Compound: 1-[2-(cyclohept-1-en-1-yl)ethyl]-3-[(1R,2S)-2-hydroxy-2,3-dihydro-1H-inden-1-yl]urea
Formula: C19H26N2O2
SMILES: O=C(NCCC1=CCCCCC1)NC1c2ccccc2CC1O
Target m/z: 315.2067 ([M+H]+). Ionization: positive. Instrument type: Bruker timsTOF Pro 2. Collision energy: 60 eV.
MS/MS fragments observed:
77.0394  0.32
79.0551  0.42
81.0706  0.18
91.0547  0.17
103.0546  0.36
105.0703  1.00
115.0548  0.29
132.0813  0.03
133.0653  0.70
